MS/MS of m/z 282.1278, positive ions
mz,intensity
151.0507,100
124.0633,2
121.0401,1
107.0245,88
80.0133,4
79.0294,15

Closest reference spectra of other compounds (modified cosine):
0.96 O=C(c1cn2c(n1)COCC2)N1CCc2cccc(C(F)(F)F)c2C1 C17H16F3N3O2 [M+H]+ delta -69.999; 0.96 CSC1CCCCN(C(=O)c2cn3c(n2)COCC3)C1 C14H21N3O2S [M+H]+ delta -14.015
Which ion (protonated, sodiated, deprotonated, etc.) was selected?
[M+H]+
Which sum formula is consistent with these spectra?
C13H19N3O2S
Hydrogen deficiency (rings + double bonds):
6
Structure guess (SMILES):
CSCC1CCCN1C(=O)c1cn2c(n1)COCC2
Which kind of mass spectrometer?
Bruker timsTOF Pro 2
Energy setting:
60 eV
CCS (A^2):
164.1
